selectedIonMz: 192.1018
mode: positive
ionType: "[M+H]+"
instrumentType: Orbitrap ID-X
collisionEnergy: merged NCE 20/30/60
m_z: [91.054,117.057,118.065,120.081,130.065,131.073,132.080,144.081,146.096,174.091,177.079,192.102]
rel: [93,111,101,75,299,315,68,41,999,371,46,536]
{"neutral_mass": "191.0946", "precursor_ion": "C11H14NO2+", "neutral_losses": "H2O (water) to 174.091, CH2O2 (formic acid (or H2O + CO)) to 146.096", "formula": "C11H13NO2", "rdbe": "6", "smiles": "CN1CC(C(=O)O)Cc2ccccc21", "name": "1-methyl-1,2,3,4-tetrahydroquinoline-3-carboxylic acid"}
